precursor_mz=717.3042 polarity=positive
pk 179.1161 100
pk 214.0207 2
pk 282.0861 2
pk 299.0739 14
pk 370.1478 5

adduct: [2M+Na]+
formula: C14H20F3N5O2
precursor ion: C28H40F6N10NaO4+
instrument: Bruker timsTOF Pro 2
collision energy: 60 eV
ccs: 266.8
